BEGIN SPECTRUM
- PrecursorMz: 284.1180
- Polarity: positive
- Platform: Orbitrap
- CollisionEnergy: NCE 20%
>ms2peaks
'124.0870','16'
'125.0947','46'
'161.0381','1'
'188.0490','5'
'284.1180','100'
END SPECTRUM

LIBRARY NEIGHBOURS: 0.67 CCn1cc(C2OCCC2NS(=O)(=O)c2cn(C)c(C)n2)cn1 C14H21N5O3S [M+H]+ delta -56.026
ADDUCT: [M+H]+
CANDIDATE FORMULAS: C12H23Cl2NO2 (+0.5 ppm), C9H11F2N9 (+0.6 ppm), C11H23ClNO3P (+1.1 ppm), C11H17N5O2S (+1.5 ppm), C9H22N3O3PS (-4.3 ppm); 12 CHNOPSFCl formulas within 5 ppm
FORMULA: C11H17N5O2S
FRAGMENTS: 188.0490 C6H10N3O2S+, 125.0947 C6H11N3+, 124.0870 C6H10N3+
RDBE: 6
SMILES: CCn1cc(S(=O)(=O)Nc2c(C)c(C)nn2C)cn1
